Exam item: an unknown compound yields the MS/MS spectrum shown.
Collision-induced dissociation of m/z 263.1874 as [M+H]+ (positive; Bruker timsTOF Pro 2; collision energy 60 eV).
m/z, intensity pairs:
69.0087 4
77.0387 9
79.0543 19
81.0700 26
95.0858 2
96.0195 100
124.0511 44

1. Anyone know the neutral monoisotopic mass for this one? 262.1794
2. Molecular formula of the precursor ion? C14H23N4O+
3. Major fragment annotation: 124.0511 C5H6N3O+; 96.0195 C3H2N3O+; 81.0700 C6H9+; 79.0543 C6H7+; 77.0387 C6H5+
4. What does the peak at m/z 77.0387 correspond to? C6H5+
5. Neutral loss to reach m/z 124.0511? C9H17N
6. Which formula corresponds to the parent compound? C14H22N4O
7. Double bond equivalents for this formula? 6
8. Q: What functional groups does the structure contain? amide, pyrrolidine
9. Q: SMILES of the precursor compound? C1CCCCC12CCCN2C(=O)c1cnn(CC)n1
10. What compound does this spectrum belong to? 1-(2-ethyl-2H-1,2,3-triazole-4-carbonyl)-1-azaspiro[4.5]decane
